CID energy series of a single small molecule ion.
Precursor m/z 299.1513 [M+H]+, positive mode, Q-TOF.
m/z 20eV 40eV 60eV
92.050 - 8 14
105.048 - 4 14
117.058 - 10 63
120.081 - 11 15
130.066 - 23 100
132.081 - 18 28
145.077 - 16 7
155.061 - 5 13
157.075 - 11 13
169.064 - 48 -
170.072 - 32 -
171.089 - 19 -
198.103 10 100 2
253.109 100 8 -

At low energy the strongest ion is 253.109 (C14H13N4O+), but at high energy 130.066 (C9H8N+) outgrows it.
Formula	C16H18N4O2
Smiles	CCOC(=O)c1cnc(N2CCC(c3ccncc3)C2)cn1
